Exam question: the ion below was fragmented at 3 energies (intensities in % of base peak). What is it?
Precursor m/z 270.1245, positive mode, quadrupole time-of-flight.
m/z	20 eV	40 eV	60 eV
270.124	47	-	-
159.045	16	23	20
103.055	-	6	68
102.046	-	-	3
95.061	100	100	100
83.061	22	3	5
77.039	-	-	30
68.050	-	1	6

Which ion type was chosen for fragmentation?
[M+H]+
Suggest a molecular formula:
C15H15N3O2
Suggested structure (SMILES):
Cc1ccc2oc(C(=O)NCc3cnn(C)c3)cc2c1
